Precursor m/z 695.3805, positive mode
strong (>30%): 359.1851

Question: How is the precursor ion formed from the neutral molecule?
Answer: [2M+Na]+
Question: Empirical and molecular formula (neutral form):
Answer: C20H24N4O
Question: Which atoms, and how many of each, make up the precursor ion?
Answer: C40H48N8NaO2+
Question: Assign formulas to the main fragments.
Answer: 359.1851 C20H24N4NaO+
Question: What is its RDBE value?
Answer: 11
Question: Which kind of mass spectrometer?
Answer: Bruker timsTOF Pro 2
Question: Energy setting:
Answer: 20 eV
Question: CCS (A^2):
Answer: 268.1
